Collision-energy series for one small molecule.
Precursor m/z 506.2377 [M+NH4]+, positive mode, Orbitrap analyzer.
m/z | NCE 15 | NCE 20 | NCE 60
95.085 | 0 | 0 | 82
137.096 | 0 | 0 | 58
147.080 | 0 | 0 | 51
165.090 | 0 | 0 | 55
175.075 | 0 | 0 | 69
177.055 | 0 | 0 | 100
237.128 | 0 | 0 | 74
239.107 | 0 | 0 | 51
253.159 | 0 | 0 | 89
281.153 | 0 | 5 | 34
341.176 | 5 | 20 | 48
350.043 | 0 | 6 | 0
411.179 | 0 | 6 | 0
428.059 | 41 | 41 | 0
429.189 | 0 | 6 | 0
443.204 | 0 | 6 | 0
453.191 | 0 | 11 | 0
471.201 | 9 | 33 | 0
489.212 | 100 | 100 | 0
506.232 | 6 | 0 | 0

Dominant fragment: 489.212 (C26H33O9+) at low energy, 177.055 (C10H9O3+) at high energy.
Question: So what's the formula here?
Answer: C26H32O9
Question: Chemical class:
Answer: Steroid lactones
Question: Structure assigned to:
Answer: Terretonin
Question: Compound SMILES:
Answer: C=C1CC2(O)C3(C)CCC(=O)C(C)(C)C3=C(O)C(=O)C2(C)C2C(=O)OC(C)(C(=O)OC)C(=O)C12C
Question: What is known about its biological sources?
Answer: Aspergillus terreus
